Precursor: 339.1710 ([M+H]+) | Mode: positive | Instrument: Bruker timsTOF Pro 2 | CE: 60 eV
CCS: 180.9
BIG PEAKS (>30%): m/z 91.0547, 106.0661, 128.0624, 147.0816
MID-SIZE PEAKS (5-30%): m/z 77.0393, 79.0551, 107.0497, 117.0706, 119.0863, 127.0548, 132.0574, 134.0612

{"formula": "C20H22N2O3", "groups": "amide, benzene ring", "smiles": "c12ccc(CCNC(=O)c3cccc(CNC(C)=O)c3)cc1CCO2"}
